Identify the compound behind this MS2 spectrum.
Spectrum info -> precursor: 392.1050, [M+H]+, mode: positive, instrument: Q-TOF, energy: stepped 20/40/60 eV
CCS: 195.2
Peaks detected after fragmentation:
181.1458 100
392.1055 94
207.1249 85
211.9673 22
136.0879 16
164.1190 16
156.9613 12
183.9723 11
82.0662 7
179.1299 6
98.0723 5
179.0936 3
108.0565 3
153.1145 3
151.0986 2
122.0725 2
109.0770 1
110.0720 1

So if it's [M+H]+, the molecule itself is 392.1050 - 1.0073 = 391.0977 Da.
Accurate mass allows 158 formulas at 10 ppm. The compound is C18H19Cl2N5O (+2.7 ppm, 11 rings plus double bonds).
Interpretation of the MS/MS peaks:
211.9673 C9H4Cl2NO+, loss of C9H16N4
207.1249 C10H15N4O+, loss of C8H5Cl2N
183.9723 C8H4Cl2N+, loss of C10H16N4O
181.1458 C9H17N4+, loss of C9H3Cl2NO
179.1299 C9H15N4+, loss of C9H5Cl2NO
164.1190 C9H14N3+, loss of C9H6Cl2N2O
82.0662 C5H8N+, loss of C13H12Cl2N4O
Matched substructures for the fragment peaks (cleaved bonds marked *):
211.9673 *C(=O)c1cc2c(Cl)c(Cl)ccc2[nH]1
207.1249 *C(=O)N1CCC(c2nncn2CC)CC1
183.9723 *c1cc2c(Cl)c(Cl)ccc2[nH]1
181.1458 *N1CCC(c2nncn2CC)CC1
These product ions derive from CCn1cnnc1C1CCN(C(=O)c2cc3c(Cl)c(Cl)ccc3[nH]2)CC1, molecular formula C18H19Cl2N5O.
Be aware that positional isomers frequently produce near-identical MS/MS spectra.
